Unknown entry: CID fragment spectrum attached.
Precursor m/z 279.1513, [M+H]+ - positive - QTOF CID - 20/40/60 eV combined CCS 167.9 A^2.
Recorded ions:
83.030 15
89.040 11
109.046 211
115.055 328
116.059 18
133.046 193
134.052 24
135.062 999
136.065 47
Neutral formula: C15H19FN2O2. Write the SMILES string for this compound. CC1OCCN(CC=Cc2ccc(F)cc2)C1C(N)=O.
